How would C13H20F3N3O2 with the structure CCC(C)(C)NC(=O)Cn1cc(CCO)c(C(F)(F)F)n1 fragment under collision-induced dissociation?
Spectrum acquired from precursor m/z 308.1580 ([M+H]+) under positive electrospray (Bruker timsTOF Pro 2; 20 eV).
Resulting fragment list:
strong (>30%): 220.070 238.080
medium (5-30%): 178.062 198.068 218.074
weak (<5%): 71.086
Collision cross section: 172.0
